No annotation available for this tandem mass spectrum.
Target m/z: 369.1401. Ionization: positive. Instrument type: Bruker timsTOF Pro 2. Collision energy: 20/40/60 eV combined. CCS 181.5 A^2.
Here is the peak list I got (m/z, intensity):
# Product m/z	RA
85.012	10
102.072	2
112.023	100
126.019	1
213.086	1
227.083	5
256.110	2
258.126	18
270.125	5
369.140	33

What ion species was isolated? [M+H]+. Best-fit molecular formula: C16H21FN4O3S. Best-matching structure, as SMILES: COc1cc(C(=O)N(C)CC2CC(F)CN2Cc2scnc2C)on1.
